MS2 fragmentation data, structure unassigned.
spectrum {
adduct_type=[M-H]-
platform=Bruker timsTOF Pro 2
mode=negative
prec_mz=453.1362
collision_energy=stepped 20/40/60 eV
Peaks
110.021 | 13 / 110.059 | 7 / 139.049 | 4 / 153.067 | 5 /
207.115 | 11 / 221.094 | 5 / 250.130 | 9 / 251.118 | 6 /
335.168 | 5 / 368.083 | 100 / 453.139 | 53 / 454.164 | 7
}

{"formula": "C20H27ClN4O4S", "smiles": "O=C1CCCN1CCC(=O)NCCNC(=O)C1CCCN(C(=O)c2cc(Cl)cs2)C1"}
